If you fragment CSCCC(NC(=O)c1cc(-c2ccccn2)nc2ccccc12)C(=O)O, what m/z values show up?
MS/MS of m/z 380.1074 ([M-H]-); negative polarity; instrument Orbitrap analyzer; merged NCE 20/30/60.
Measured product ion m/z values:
205.076:999 336.115:583 234.102:365 223.086:261 46.995:192 221.070:188 380.105:144 288.112:49
